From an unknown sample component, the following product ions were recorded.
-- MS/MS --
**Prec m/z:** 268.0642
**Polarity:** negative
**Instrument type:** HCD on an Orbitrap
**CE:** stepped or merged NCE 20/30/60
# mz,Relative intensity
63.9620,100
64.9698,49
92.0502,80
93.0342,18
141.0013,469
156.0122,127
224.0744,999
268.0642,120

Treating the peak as [M-H]- leaves a neutral of 268.0642 + 1.0073 = 269.0715 Da.
Note: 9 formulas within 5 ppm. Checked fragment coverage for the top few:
C7H16ClN5O2S +0.6 ppm, 100%
C13H8FN5O +0.7 ppm, 12%
C9H13F2NO6 +1.4 ppm, 5%
C12H15NO4S -2.6 ppm, 100%
C10H9F2N5O2 -3.5 ppm, 66%
Tied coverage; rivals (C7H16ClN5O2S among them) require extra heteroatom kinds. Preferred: C12H15NO4S, -2.6 ppm, RDBE 6.
Taking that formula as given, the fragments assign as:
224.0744 C11H14NO2S-, loss of carbon dioxide (CO2)
156.0122 C6H6NO2S-, loss of C6H8O2
141.0013 C6H5O2S-, loss of C6H9NO2
92.0502 C6H6N-, loss of C6H8O4S
63.9620 O2S-, loss of C12H14NO2
Assigned: 1-(phenylsulfonyl)piperidine-3-carboxylic acid / C12H15NO4S / O=C(O)C1CCCN(S(=O)(=O)c2ccccc2)C1
